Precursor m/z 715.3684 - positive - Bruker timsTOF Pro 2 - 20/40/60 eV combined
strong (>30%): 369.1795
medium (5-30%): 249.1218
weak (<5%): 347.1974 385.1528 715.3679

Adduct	[2M+Na]+
Formula	C19H26N2O4
Fragments	369.1795 C19H26N2NaO4+, 249.1218 C11H18N2NaO3+
Rdbe	8
Name	1-(2-methoxyethyl)-4-(6-methyl-3,4-dihydro-2H-1-benzopyran-2-carbonyl)-1,4-diazepan-2-one
Smiles	COCCN1CCCN(C(=O)C2CCc3cc(C)ccc3O2)CC1=O
